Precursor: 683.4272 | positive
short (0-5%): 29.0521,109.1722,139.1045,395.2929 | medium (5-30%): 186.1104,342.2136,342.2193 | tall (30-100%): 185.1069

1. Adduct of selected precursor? [2M+H]+
2. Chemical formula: C20H27N3O2
3. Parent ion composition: C40H55N6O4+
4. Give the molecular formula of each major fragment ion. 342.2193 C20H28N3O2+; 185.1069 C12H13N2+
5. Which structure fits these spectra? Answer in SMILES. Cc1cc(C)n(-c2ccc(CN3C(C)CCC(C(=O)O)C3C)cc2)n1
6. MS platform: Bruker timsTOF Pro 2
7. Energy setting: 40 eV
8. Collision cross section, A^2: 254.6
